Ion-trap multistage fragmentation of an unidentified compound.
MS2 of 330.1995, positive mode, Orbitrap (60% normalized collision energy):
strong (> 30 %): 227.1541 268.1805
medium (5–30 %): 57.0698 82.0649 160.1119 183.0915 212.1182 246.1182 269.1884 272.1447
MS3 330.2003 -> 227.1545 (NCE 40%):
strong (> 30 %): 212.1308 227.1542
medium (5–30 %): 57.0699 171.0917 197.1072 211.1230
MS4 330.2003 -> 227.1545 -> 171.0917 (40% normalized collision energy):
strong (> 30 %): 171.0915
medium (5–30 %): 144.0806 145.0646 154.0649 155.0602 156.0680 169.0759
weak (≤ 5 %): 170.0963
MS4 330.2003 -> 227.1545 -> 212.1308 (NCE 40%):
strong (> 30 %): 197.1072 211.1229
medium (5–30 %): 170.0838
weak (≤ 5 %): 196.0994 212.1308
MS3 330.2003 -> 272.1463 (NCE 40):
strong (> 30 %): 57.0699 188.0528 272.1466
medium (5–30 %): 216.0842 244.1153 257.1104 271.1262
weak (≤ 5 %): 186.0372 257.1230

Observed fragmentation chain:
C19H28N3S+ -(C4H9NS)-> C15H19N2+ -(C4H8)-> C11H11N2+
C19H28N3S+ -(C4H9NS)-> C15H19N2+ -(CH3)-> C14H16N2+
C19H28N3S+ -(C2H6N2)-> C17H22NS+
1. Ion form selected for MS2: [M+H]+
2. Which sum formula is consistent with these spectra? C19H27N3S
3. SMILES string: CCSC1=NC2(CCNCC2)N=C1c1ccc(C(C)(C)C)cc1
